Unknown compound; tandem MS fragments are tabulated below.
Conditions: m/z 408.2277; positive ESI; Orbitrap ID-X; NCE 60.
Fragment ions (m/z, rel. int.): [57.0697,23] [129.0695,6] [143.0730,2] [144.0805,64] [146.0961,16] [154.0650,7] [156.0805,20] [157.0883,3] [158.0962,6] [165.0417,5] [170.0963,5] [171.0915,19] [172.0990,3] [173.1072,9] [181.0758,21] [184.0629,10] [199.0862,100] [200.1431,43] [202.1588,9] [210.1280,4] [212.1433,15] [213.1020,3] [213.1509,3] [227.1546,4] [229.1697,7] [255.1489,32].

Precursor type [M+H]+; M(neutral) = 408.2277 - 1.0073 = 407.2204 Da.
Only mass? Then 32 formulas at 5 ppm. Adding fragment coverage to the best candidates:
C24H29N3O3 -1.1 ppm, 99%
C18H30N7O2P +1.4 ppm, 99%
C17H26FN9O2 +2.6 ppm, 99%
C22H28F3N3O +4.9 ppm, 99%
Tie-break: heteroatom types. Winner C24H29N3O3 (-1.1 ppm, RDBE 12); runner-up C18H30N7O2P needs more element kinds.
Diagnostic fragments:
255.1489 C16H19N2O+, loss of C8H11NO2
212.1433 C15H18N+, loss of C9H12N2O3
200.1431 C14H18N+, loss of C10H12N2O3
199.0862 C12H11N2O+, loss of C12H19NO2
181.0758 C12H9N2+, loss of C12H21NO3
171.0915 C11H11N2+, loss of C13H19NO3
156.0805 C11H10N+, loss of C13H20N2O3
144.0805 C10H10N+, loss of C14H20N2O3
57.0697 C4H9+, loss of C20H21N3O3; butyl cation
The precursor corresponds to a C24H29N3O3 species with structure c12cccc3c1c(cn2CC(C)C)CCN(C(=O)Nc1cc(OC)ccc1OC)C3.
